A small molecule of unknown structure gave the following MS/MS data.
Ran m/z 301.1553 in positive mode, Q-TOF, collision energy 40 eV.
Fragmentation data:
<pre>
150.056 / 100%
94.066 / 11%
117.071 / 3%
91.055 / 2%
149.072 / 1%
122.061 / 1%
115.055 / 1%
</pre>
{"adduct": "[M+H]+", "formula": "C17H20N2O3", "groups": "amide; alcohol; benzene ring; pyridine", "smiles": "Cc1cc(C)c(C(=O)NCC(O)Cc2ccccc2)c(=O)[nH]1"}
